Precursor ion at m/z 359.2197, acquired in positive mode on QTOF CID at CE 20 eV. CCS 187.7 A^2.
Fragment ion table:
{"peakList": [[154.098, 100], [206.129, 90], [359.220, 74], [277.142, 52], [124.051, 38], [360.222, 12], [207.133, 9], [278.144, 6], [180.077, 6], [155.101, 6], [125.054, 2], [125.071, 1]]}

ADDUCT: [M+H]+
NEUTRAL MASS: 358.2117
FORMULA: C18H26N6O2
FRAGMENTS: 277.142 C12H17N6O2+; 206.129 C11H16N3O+; 154.098 C7H12N3O+
SMILES: Cc1noc(C2CCN(C(=O)Nc3nn(C4CCCCC4)cc3C)C2)n1
